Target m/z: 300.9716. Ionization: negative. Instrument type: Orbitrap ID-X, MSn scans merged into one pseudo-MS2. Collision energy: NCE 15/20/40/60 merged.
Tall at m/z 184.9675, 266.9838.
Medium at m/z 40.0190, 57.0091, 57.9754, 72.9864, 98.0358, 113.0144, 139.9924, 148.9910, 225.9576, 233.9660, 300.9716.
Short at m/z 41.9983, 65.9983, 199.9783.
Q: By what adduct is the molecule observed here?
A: [M-H]-
Q: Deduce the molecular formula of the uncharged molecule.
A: C10H8Cl2N4OS
Q: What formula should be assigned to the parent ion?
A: C10H7Cl2N4OS-
Q: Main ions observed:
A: 233.9660 C7H6Cl2N3S-; 98.0358 C3H4N3O-; 72.9864 CHN2S-
Q: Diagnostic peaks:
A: 41.9983 = cyanate
Q: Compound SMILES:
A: N#CCC(=O)NNC(=S)Nc1ccc(Cl)c(Cl)c1
Q: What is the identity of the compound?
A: iKIX1
